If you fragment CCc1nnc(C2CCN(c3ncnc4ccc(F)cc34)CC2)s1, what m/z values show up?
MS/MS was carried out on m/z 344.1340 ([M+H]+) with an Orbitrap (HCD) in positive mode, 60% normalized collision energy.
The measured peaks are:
176.0618:999[C9H7FN3+] 181.0793:822[C9H13N2S+] 257.1197:334 344.1340:196[C17H19FN5S+] 155.0636:162[C7H11N2S+] 230.1089:159[C13H13FN3+] 149.0508:154[C8H6FN2+] 82.0649:123[C5H8N+] 301.0919:69[C15H14FN4S+] 126.0369:64[C6H8NS+] 166.0558:54 93.0571:54 153.0479:53[C7H9N2S+] 228.0933:49[C13H11FN3+] 190.0775:44[C10H9FN3+] 164.0617:42[C8H7FN3+] 167.0637:40[C8H11N2S+] 115.0322:38[C4H7N2S+] 99.0260:35 67.0540:35[C5H7+]
